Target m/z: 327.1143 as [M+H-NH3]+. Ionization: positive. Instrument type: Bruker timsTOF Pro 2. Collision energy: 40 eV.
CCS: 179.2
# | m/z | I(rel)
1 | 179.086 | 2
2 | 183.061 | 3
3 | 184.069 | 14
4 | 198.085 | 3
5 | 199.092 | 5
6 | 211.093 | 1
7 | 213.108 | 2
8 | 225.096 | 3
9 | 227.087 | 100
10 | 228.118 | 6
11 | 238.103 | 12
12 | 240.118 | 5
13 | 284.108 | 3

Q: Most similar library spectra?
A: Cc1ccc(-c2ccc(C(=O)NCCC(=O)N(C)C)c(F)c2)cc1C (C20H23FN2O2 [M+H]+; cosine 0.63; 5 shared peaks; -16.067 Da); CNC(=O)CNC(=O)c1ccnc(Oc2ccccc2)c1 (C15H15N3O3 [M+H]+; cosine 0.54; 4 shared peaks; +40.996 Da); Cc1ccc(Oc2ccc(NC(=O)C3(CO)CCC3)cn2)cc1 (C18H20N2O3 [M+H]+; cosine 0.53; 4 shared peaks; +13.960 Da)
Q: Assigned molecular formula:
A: C18H18FN3O3
Q: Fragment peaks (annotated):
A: 238.103 C16H13FN+; 227.087 C15H12FO+; 184.069 C13H9F+
Q: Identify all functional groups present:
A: amide; benzene ring; aryl fluoride
Q: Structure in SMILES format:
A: c1cc(C(=O)NC(C(N)=O)C(N)=O)c(F)cc1-c1ccc(C)c(C)c1
